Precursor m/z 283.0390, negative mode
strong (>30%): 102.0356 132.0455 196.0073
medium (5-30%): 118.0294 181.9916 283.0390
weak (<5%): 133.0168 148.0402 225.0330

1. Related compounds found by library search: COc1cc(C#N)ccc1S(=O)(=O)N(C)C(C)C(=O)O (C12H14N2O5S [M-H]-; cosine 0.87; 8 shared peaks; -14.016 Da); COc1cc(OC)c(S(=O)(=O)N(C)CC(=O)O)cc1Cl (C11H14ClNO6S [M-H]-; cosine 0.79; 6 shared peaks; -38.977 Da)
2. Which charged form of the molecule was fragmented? [M-H]-
3. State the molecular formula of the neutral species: C11H12N2O5S
4. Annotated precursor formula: C11H11N2O5S-
5. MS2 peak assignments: 196.0073 C8H6NO3S-; 181.9916 C7H4NO3S-; 132.0455 C8H6NO-; 118.0294 C7H4NO-; 102.0356 C7H4N-
6. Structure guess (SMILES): OC(=O)CN(C)S(=O)(=O)c1ccc(C#N)cc1OC
7. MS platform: Bruker timsTOF Pro 2
8. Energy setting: 20/40/60 eV combined
9. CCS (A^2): 157.0
